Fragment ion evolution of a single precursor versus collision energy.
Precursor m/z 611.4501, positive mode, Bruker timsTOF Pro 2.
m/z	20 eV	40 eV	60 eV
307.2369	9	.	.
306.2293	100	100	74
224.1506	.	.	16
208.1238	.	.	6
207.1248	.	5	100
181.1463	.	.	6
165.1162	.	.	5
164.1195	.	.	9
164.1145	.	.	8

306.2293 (C16H28N5O+) rules the low-energy spectrum, and 207.1248 (C10H15N4O+) rules the high-energy one.
{"adduct": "[2M+H]+", "fragments": "306.2293 C16H28N5O+; 224.1506 C10H18N5O+; 207.1248 C10H15N4O+", "formula": "C16H27N5O", "smiles": "C1CCCC(NC(=O)NC2CCc3nnc(C(C)C)n3C2)C1"}
